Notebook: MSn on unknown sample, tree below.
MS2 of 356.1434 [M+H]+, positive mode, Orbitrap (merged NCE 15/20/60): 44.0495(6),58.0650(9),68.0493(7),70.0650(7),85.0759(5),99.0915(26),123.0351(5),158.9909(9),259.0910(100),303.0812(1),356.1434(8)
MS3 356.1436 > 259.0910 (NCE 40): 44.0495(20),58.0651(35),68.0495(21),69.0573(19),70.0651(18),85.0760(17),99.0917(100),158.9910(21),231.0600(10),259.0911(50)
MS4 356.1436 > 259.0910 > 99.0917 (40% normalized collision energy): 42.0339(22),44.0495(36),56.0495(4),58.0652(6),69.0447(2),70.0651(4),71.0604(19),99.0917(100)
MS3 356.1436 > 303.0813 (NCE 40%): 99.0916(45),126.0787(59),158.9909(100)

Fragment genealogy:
C16H23FN3O3S+ -(C5H7NO)-> C11H16FN2O2S+ -(C6H5FO2S)-> C5H11N2+
C16H23FN3O3S+ -(CH8FN)-> C15H15N2O3S+
Neutral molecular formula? C16H22FN3O3S
Assigned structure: O=C(NC1CCC1)N1CCCN(S(=O)(=O)c2ccc(F)cc2)CC1
Which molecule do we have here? N-cyclobutyl-4-(4-fluorobenzenesulfonyl)-1,4-diazepane-1-carboxamide
